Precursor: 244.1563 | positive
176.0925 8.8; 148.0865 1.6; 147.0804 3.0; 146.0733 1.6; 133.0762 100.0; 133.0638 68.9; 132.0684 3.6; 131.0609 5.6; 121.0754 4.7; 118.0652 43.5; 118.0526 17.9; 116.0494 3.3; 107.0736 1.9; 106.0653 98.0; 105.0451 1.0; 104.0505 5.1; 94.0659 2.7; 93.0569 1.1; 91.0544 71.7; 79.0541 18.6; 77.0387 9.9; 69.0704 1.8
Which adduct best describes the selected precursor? [M+H]+
Predicted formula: C13H17N5
Q: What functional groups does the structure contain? benzene ring
Molecular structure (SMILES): Cc1ccc(-n2nnnc2NC2CCCC2)cc1
Instrument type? Bruker timsTOF Pro 2
Energy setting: 40 eV
CCS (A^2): 159.8
